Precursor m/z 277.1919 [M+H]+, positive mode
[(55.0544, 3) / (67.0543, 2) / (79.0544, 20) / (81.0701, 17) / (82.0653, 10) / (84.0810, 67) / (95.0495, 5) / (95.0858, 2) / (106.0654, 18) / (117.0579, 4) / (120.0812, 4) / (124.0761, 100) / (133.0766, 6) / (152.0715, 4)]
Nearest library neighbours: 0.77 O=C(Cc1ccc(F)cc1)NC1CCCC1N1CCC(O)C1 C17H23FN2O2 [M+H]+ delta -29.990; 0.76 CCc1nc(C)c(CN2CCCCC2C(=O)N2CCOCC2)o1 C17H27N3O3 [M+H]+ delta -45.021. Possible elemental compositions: C9H24N8S (+0.6 ppm), C13H25FN2O3 (-1.1 ppm), C14H29O3P (-2.9 ppm), C16H24N2O2 (+3.1 ppm); 5 CHNOPSFCl formulas within 5 ppm. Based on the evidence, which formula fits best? C16H24N2O2. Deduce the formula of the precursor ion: C16H25N2O2+. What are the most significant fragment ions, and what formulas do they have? 124.0761 C7H10NO+; 106.0654 C7H8N+; 84.0810 C5H10N+; 81.0701 C6H9+; 79.0544 C6H7+. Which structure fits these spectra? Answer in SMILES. CCOC1CCCCC1NC(=O)c1ncc(C)cc1C. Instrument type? Orbitrap ID-X. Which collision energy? 60% (normalized).
